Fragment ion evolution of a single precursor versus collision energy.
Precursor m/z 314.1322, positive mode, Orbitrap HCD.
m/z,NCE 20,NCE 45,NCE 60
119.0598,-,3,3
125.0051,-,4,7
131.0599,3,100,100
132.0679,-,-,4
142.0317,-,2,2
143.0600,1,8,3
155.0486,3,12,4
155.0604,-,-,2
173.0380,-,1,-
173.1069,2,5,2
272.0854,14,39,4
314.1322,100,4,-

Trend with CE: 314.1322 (C17H20N3OS+) dominant early, 131.0599 (C8H7N2+) dominant late.
{"adduct": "[M+H]+", "fragments": "272.0854 C14H14N3OS+, 131.0599 C8H7N2+", "formula": "C17H19N3OS", "smiles": "Cc1ccc(C(=O)NCc2ccc3c(c2)ncn3C(C)C)s1", "name": "5-METHYL-N-{[1-(PROPAN-2-YL)-1H-1,3-BENZODIAZOL-5-YL]METHYL}THIOPHENE-2-CARBOXAMIDE"}
